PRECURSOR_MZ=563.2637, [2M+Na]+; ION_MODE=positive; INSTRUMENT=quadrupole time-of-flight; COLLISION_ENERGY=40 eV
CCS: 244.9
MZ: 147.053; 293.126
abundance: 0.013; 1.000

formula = C16H18N2O2
fragments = 293.126 C16H18N2NaO2+
smiles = c1cc(C)cc(C(C)C(=O)Nc2ncccc2OC)c1
name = N-(3-methoxypyridin-2-yl)-2-(3-methylphenyl)propanamide
